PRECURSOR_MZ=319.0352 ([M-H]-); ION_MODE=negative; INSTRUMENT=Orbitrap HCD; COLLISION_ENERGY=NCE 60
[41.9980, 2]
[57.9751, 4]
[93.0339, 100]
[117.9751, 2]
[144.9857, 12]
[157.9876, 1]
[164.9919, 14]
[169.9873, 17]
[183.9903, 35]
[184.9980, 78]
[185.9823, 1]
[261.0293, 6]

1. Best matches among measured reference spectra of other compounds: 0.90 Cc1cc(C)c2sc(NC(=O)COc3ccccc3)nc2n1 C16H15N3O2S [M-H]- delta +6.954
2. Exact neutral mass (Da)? 320.0431
3. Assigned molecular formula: C15H10F2N2O2S
4. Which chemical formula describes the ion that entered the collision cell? C15H9F2N2O2S-
5. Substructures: amide, benzene ring, thiazole, aryl fluoride
6. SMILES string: O=C(COc1ccccc1)Nc1nc2c(F)cc(F)cc2s1
